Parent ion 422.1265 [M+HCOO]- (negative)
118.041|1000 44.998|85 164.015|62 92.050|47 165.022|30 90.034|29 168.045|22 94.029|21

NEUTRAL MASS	377.1288
FORMULA	C20H16FN5O2
GROUPS	amide; benzene ring; pyridine; aryl fluoride
NAME	2-(1H-1,2,3-benzotriazol-1-yl)-N-{[3-fluoro-4-(pyridin-3-yloxy)phenyl]methyl}acetamide
SMILES	O=C(Cn1nnc2ccccc21)NCc1ccc(Oc2cccnc2)c(F)c1
INSTRUMENT	Orbitrap ID-X
COLLISION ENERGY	60% (normalized)
